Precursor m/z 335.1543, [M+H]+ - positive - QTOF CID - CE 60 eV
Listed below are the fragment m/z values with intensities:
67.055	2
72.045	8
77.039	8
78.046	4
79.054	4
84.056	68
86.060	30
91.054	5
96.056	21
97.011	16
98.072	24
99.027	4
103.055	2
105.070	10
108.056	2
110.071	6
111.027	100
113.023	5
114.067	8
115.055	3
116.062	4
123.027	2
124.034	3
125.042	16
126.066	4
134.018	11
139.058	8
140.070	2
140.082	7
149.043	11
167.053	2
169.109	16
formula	C16H22N4O2S
smiles	Cc1ccc(CCCC(=O)N2CCOC(c3nncn3C)C2)s1
